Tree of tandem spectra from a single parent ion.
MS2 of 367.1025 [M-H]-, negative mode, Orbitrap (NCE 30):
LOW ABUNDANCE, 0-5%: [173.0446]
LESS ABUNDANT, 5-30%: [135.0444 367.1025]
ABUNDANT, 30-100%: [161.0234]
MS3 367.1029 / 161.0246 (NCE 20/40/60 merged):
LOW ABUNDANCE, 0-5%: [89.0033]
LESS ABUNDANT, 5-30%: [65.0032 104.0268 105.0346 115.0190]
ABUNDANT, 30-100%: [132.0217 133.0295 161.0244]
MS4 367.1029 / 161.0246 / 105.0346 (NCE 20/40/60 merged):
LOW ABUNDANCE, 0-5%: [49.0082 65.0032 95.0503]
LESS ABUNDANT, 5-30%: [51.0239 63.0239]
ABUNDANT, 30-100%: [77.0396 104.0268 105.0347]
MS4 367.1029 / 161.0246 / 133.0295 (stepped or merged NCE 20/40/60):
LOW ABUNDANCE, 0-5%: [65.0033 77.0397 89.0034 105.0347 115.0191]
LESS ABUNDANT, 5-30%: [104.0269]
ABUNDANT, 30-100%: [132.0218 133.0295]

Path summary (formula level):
C17H19O9-, minus C8H14O6 gives C9H5O3-, minus C2O2 gives C7H5O-
C17H19O9-, minus C8H14O6 gives C9H5O3-, minus CO gives C8H5O2-
1. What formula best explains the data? C17H20O9
2. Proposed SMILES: COC(=O)C1(O)CC(O)C(O)C(OC(=O)C=Cc2ccc(O)c(O)c2)C1
3. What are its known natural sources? Sinoadina racemosa, Chimarrhis turbinata, Centaurea bracteata, Viburnum dilatatum, among others
